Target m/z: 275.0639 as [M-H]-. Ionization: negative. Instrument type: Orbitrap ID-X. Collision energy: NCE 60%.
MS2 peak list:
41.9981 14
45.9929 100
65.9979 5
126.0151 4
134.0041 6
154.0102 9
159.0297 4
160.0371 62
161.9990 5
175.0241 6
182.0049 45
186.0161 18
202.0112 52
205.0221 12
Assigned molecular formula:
C11H11F3N2O3
Which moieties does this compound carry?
amide, nitro, benzene ring, trifluoromethyl
Give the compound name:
flutamide
Give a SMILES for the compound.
CC(C)C(=O)Nc1ccc([N+](=O)[O-])c(C(F)(F)F)c1
